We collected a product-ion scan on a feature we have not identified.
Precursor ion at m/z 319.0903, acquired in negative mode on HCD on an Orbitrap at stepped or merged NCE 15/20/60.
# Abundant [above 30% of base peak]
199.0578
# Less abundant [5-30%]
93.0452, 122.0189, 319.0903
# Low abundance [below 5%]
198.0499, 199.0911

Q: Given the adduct [M-H]-, what is the neutral mass? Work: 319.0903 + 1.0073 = 320.0976 Da.
34 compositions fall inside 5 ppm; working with C19H16N2OS (-2.4 ppm; RDBE 13).
So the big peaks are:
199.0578 C13H11S-, loss of C6H4N2O
122.0189 C7H6S-, loss of C12H9N2O
93.0452 C5H5N2-, loss of C14H10OS
Structural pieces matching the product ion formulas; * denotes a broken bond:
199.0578 *C(Sc1ccccc1)c1ccccc1
93.0452 *Nc1ccncc1
Candidate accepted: O=C(Nc1ccncc1)C(Sc1ccccc1)c1ccccc1, C19H16N2OS.
